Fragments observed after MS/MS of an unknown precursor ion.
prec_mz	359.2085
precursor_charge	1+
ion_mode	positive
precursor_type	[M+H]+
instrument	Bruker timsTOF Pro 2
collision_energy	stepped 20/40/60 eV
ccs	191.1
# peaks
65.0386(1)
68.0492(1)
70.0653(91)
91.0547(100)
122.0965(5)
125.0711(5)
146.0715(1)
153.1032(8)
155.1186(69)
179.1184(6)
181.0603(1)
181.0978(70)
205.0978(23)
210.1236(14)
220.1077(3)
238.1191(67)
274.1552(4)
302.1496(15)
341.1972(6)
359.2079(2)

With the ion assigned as [M+H]+, the free molecule has mass 359.2085 - 1.0073 = 358.2012.
Candidates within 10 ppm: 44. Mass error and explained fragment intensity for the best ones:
C12H26N10OS +0.1 ppm, 97%
C19H26N4O3 +2.0 ppm, 100%
C14H27ClN8O +4.4 ppm, 100%
C13H27N8O2P +4.9 ppm, 100%
C12H23FN10O2 +6.4 ppm, 100%
Tied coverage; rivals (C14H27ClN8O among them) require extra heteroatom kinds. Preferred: C19H26N4O3, +2.0 ppm, RDBE 9.
Consistent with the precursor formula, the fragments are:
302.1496 C16H20N3O3+, loss of C3H7N
238.1191 C11H16N3O3+, loss of C8H11N
205.0978 C11H13N2O2+, loss of C8H14N2O
181.0978 C9H13N2O2+, loss of C10H14N2O
155.1186 C8H15N2O+, loss of C11H12N2O2
91.0547 C7H7+, loss of C12H20N4O3; benzyl/tropylium
70.0653 C4H8N+, loss of C15H19N3O3; pyrrolinium (proline/pyrrolidine immonium)
With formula C19H26N4O3, the structure that explains the spectrum is CN(Cc1ccccc1)C(=O)CNC(=O)N1CCCC1C(=O)NC1CC1.
